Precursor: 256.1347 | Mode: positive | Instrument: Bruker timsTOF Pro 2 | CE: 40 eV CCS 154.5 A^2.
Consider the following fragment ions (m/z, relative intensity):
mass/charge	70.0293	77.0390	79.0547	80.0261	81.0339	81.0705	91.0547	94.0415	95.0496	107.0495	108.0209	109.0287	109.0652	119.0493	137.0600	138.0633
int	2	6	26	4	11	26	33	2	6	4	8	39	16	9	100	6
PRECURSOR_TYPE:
[M+H]+
exact_mass_neutral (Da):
255.1271
Any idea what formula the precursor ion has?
C13H19FNO3+
Which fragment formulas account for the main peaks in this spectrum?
137.0600 C8H9O2+, 119.0493 C8H7O+, 109.0652 C7H9O+, 109.0287 C6H5O2+, 91.0547 C7H7+, 81.0705 C6H9+, 81.0339 C5H5O+, 79.0547 C6H7+
Assign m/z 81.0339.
C5H5O+
Name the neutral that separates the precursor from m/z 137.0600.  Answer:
C5H10FNO
Q: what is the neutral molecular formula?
C13H18FNO3
RDB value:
5
Elucidated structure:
CCCc1occc1C(=O)N1CCOC(CF)C1
